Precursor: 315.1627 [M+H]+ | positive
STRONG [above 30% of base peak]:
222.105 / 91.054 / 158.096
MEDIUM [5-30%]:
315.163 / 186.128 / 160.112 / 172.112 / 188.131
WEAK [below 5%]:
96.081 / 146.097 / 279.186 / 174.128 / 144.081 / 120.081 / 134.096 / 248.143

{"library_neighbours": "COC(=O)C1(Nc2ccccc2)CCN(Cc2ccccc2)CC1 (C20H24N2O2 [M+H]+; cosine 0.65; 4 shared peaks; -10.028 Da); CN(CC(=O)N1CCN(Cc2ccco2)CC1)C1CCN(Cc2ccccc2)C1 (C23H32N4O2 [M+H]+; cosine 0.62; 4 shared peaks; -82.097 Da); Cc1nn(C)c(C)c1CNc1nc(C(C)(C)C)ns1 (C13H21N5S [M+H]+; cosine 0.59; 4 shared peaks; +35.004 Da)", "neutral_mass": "314.1550", "formula": "C19H23ClN2", "fragments": "222.105 C13H17ClN+, 158.096 C11H12N+, 91.054 C7H7+", "smiles": "ClC1(CNc2ccccc2)CCN(Cc2ccccc2)CC1", "instrument": "Orbitrap ID-X", "collision_energy": "NCE 30%"}
